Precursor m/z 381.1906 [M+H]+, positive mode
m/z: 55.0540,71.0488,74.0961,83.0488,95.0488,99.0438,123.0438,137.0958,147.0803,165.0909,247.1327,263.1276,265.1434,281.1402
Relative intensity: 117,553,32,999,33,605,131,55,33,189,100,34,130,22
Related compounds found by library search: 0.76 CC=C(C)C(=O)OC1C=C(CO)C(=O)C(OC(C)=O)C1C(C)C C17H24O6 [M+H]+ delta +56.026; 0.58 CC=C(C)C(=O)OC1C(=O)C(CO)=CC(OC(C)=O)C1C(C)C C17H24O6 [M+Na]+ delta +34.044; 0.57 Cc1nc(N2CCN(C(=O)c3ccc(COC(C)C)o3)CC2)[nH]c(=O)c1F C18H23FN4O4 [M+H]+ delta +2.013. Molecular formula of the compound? C20H28O7. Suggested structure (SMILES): C1(OC(=O)C(C)=CCO)C(=O)C(CO)=CC(OC(=O)C(C)=CC)C1C(C)C. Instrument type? Orbitrap ID-X. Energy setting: NCE 20%.
